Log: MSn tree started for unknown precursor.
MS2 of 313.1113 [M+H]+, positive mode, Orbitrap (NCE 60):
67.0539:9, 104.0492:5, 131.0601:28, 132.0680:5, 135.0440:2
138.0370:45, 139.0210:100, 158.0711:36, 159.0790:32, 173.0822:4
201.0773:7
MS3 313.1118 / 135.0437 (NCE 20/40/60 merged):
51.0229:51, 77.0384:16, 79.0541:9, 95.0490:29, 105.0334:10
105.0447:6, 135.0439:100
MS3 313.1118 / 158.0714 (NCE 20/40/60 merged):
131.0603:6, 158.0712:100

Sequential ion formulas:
C16H17N4OS+, minus C7H9NOS gives C9H8N3+
Based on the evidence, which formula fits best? C16H16N4OS. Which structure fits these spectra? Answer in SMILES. Cc1cc(C(=O)NCc2ccc(-n3ccnc3)nc2)sc1C.
